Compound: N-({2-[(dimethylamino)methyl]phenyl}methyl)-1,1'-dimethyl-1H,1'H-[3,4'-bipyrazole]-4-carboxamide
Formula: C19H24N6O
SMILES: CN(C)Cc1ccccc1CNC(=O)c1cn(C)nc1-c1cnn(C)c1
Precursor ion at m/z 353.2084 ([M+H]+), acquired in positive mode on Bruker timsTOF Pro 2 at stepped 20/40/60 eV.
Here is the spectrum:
105.070:6 120.056:7 148.051:20 148.113:5 162.067:5 174.054:5 189.078:100 265.144:4 291.124:2 308.151:17 353.209:49
Collision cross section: 187.6
